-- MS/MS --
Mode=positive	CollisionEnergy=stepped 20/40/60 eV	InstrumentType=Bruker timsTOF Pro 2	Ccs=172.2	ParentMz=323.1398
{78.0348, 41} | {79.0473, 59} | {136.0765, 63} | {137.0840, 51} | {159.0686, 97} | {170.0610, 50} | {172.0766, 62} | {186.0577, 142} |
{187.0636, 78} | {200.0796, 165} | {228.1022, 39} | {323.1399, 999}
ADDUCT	[M+H]+
FORMULA	C19H18N2O3
GROUPS	benzene ring; pyridine
SMILES	c1ccc(Oc2ccc(OCc3noc4c3CCCC4)cc2)nc1
